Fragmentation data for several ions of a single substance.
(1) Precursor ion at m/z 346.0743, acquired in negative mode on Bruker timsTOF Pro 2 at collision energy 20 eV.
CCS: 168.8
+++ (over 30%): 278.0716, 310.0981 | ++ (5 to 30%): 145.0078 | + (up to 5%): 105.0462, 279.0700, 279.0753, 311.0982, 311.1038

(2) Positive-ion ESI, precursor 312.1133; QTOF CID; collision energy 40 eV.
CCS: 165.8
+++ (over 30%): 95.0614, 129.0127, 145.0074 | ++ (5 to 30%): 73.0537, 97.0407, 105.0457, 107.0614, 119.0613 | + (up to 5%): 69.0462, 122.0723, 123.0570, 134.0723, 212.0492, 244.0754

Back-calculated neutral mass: 311.1049 from 346.0743 as [M+Cl]-; 311.1060 from 312.1133 as [M+H]+.
Question: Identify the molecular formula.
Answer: C12H17N5O3S
Question: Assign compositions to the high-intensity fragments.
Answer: from the [M+Cl]- precursor, 310.0981 C12H16N5O3S-, 278.0716 C11H12N5O2S-, 145.0078 C4H5N2O2S-
Question: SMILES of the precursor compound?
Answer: COC1CC(c2ncc[nH]2)N(S(=O)(=O)c2cnn(C)c2)C1
